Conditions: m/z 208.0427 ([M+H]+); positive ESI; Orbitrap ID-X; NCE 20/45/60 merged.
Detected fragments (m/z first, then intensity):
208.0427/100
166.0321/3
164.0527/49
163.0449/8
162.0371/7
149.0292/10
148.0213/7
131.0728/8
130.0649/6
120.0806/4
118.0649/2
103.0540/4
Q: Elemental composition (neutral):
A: C10H9NO2S
Q: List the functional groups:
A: carboxylic acid, pyridine, thiophene
Q: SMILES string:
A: Cc1ccc2c(C)c(C(=O)O)sc2n1
